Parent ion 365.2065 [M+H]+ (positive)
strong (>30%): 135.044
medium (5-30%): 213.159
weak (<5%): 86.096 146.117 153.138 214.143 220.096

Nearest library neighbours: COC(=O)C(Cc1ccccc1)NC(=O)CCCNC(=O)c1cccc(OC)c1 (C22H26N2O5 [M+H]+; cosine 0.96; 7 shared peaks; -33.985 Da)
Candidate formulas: C22H33ClS (+0.2 ppm), C13H29N6O4P (+1.2 ppm), C19H28N2O5 (-1.6 ppm), C14H28F4N2O4 (+1.9 ppm), C10H27F3N8OS (+3.2 ppm); 19 CHNOPSFCl formulas within 5 ppm
Which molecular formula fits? C19H28N2O5
Exercise: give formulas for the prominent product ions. 214.143 C11H20NO3+, 213.159 C11H21N2O2+, 135.044 C8H7O2+
Write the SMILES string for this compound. COC(=O)C(CC(C)C)NC(=O)CCCNC(=O)c1ccc(OC)cc1
MS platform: Orbitrap ID-X
Energy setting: 30% (normalized)
